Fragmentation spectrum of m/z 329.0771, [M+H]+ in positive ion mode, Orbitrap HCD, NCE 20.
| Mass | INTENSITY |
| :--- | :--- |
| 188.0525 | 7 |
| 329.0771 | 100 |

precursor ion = C17H17N2OS2+
fragments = 188.0525 C11H10NS+
formula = C17H16N2OS2
groups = amide; benzene ring; thiophene; thiazole
smiles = s1cccc1CC(=O)NCc1sc(-c2ccccc2)nc1C
